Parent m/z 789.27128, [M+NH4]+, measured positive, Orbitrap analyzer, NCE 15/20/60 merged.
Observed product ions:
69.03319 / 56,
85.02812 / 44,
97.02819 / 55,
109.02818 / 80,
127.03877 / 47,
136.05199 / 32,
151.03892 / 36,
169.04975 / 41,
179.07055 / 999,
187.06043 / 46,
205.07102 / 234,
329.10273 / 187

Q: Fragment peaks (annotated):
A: 329.10273 C18H17O6+, 205.07102 C8H13O6+, 179.07055 C10H11O3+, 109.02818 C6H5O2+, 69.03319 C4H5O+
Q: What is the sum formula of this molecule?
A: C37H41NO17
Q: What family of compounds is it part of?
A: Phenylpropanoids and polyketides > Tannins > Hydrolyzable tannins
Q: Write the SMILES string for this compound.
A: COc1cc(C)c(C(=O)Oc2cc(C)c(C(=O)Oc3cc(C)c(C(=O)NC(C)C(=O)O)c(O)c3)c(OC3OC(CO)C(O)C(O)C3OC(C)=O)c2)c(OC)c1
Q: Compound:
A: Amidepsine H
